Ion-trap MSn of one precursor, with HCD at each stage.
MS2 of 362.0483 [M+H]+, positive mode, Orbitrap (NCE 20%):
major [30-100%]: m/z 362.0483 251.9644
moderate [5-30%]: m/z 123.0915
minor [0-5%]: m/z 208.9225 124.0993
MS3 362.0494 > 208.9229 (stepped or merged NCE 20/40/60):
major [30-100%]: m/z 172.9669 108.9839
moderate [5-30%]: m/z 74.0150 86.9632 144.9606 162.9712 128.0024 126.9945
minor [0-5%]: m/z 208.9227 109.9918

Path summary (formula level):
C14H18Cl2N3O2S+ -(C8H15N3)-> C6H3Cl2O2S+
1. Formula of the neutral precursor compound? C14H17Cl2N3O2S
2. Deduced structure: CCn1ncc(CN(C)S(=O)(=O)c2cc(Cl)ccc2Cl)c1C
